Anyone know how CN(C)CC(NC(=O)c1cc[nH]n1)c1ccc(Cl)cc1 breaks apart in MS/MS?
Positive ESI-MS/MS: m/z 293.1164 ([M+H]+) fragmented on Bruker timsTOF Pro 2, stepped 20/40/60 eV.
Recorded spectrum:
# large (over 30%)
95.0242 [C4H3N2O+] 146.0968 [C10H12N+] 147.1044 [C10H13N+] 182.0737 [C10H13ClN+] 248.0591 [C12H11ClN3O+]
# medium (5 to 30%)
91.0546 [C7H7+] 167.0501 293.1169 [C14H18ClN4O+]
CCS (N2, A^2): 170.7
